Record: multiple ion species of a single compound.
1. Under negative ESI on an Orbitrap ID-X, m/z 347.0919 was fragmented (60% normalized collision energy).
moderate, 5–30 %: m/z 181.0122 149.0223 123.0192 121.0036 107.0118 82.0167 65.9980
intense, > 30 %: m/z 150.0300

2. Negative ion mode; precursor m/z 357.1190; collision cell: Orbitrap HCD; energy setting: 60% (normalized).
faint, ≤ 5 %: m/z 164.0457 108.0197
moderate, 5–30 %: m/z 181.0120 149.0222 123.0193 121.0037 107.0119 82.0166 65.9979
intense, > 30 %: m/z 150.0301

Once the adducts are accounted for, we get 312.1225 from 347.0919 as [M+Cl]-, 312.1208 from 357.1190 as [M+HCOO]-.
Based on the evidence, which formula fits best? C16H16N4O3
Proposed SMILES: CCc1ccc(NC(=O)Cn2cnc3onc(C)c3c2=O)cc1
Which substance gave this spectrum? N-(4-ETHYLPHENYL)-2-{3-METHYL-4-OXO-4H,5H-[1,2]OXAZOLO[5,4-D]PYRIMIDIN-5-YL}ACETAMIDE
